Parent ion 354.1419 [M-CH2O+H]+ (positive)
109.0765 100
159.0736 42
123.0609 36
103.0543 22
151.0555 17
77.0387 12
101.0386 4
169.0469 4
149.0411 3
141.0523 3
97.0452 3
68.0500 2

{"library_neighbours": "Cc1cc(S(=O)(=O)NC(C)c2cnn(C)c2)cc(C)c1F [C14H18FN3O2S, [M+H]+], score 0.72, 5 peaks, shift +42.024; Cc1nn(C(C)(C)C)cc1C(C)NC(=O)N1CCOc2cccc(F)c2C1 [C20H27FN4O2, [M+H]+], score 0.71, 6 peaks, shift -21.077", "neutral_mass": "383.1457", "formula": "C18H20F3N3O3", "precursor_ion": "C17H19F3N3O2+", "fragments": "151.0555 C9H8FO+; 123.0609 C8H8F+; 109.0765 C6H9N2+; 103.0543 C8H7+; 77.0387 C6H5+", "groups": "amide; benzene ring; pyrazole; aryl fluoride", "smiles": "Cc1nn(C(F)F)c(C)c1CC(=O)NCCc1cc(F)cc2c1OCOC2", "instrument": "Bruker timsTOF Pro 2", "collision_energy": "60 eV", "ccs": "164.9"}
